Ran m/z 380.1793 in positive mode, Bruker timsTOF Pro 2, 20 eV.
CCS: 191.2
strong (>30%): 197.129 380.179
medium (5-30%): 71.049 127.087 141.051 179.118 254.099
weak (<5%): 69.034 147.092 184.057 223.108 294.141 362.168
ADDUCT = [M+H]+
NEUTRAL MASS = 379.1707
PRECURSOR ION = C19H24F2N3O3+
FRAGMENTS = 254.099 C13H14F2NO2+; 127.087 C6H11N2O+; 71.049 C4H7O+
FORMULA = C19H23F2N3O3
RDBE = 9
GROUPS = amide, methoxy, benzene ring, pyrazole, aryl fluoride
SMILES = COCCn1cc(C2OCCC2C(=O)NCCc2c(F)cccc2F)cn1
